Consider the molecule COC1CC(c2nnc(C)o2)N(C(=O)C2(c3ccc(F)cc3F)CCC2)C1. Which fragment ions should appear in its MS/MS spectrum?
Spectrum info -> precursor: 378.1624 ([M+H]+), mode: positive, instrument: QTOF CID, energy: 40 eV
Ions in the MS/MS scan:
   Ion m/z    int (%)
---------------------
    68.050          4
   100.076         11
   127.036         29
   139.036         17
   147.061          4
   167.068        100
CCS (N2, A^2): 182.7
